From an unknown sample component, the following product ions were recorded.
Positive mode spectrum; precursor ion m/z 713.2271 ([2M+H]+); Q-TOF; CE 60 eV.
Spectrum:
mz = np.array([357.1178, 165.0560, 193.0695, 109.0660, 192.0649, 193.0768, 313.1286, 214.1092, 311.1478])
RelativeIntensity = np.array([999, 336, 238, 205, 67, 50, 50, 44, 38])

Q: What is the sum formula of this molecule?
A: C15H15F3N4O3
Q: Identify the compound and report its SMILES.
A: COc1cccc(C(C(=O)O)N2CCn3c(nnc3C(F)(F)F)C2)c1
Q: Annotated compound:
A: 2-(3-methoxyphenyl)-2-[3-(trifluoromethyl)-5H,6H,7H,8H-[1,2,4]triazolo[4,3-a]pyrazin-7-yl]acetic acid
